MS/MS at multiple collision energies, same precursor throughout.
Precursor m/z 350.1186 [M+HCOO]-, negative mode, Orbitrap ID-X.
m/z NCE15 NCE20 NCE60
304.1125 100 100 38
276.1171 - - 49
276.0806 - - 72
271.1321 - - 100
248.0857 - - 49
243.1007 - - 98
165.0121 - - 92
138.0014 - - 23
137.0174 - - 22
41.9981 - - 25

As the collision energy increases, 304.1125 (C15H18N3O2S-) gives way to 271.1321 (C15H17N3O2-) as the dominant ion.
- Write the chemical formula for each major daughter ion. 304.1125 C15H18N3O2S-; 276.1171 C14H18N3OS-; 276.0806 C13H14N3O2S-; 271.1321 C15H17N3O2-; 248.0857 C12H14N3OS-; 165.0121 C7H5N2OS-; 138.0014 C6H4NOS-; 137.0174 C6H5N2S-
- Identify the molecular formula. C15H19N3O2S
- Molecular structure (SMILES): CCC1(CNC(=O)c2cnc3c(c2)NC(=O)CS3)CCC1
